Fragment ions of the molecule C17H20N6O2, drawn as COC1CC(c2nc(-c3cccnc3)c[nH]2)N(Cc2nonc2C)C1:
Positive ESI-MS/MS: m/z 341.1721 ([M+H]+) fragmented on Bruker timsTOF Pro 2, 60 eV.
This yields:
80.050[351](C5H6N+) 107.061[999](C6H7N2+) 119.062[231](C7H7N2+) 146.072[296](C8H8N3+) 172.088[191](C10H10N3+) 184.088[160](C11H10N3+) 196.089[368](C12H10N3+) 200.083[217](C11H10N3O+)
